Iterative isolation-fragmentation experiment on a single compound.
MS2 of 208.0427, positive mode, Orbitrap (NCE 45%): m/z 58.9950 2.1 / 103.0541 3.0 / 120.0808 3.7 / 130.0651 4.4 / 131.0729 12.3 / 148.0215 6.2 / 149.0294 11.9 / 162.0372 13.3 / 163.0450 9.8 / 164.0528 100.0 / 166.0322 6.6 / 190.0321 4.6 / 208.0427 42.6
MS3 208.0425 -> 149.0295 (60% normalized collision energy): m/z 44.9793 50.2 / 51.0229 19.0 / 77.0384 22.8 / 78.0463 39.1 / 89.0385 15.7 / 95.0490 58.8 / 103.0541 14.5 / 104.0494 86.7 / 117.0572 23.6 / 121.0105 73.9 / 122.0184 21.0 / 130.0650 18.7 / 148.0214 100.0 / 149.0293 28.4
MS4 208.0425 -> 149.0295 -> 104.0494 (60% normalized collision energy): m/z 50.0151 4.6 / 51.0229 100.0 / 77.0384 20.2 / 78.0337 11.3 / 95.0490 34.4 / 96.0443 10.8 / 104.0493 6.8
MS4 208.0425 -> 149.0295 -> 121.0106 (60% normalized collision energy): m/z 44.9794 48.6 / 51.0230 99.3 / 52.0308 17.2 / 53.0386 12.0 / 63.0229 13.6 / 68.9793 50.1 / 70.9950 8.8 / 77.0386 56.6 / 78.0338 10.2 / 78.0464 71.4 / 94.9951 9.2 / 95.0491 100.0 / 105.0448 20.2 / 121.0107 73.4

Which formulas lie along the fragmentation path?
C10H10NO2S+ -(C2H3O2)-> C8H7NS+ -(CHS)-> C7H6N+
C10H10NO2S+ -(C2H3O2)-> C8H7NS+ -(CH2N)-> C7H5S+
What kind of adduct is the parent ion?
[M+H]+
Elemental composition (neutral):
C10H9NO2S
Molecular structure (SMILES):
Cc1ccc2c(C)c(C(=O)O)sc2n1
